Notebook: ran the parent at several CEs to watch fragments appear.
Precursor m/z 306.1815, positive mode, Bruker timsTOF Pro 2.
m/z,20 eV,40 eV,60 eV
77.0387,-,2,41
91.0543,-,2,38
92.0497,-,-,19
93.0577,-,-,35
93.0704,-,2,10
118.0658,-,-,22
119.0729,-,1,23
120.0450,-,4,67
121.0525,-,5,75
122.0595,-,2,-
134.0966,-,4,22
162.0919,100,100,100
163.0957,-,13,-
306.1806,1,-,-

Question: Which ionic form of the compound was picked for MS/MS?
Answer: [M+H]+
Question: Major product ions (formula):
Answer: 162.0919 C10H12NO+; 134.0966 C9H12N+; 121.0525 C7H7NO+; 120.0450 C7H6NO+; 119.0729 C8H9N+; 118.0658 C8H8N+; 93.0577 C6H7N+; 92.0497 C6H6N+
Question: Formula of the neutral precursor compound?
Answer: C16H23N3O3
Question: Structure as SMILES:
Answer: Cc1cc(C(=O)N2CCCC(O)(C(N)=O)C2)c(C)n1C1CC1
